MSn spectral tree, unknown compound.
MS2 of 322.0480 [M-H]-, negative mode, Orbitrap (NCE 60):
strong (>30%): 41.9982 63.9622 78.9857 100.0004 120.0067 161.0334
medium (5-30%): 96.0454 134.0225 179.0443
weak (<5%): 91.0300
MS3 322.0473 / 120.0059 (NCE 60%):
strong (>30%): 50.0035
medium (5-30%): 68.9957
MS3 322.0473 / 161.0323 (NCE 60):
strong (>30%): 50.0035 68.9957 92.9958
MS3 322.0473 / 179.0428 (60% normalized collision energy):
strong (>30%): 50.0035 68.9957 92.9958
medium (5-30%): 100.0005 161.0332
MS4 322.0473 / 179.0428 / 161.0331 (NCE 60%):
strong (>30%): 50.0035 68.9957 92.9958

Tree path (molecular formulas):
C11H11F3N3O3S-, minus C5H7NO3S gives C6H4F3N2-
Determine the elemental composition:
C11H12F3N3O3S
Output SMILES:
Cc1nc(C(=O)NC2CCS(=O)(=O)C2)cc(C(F)(F)F)n1
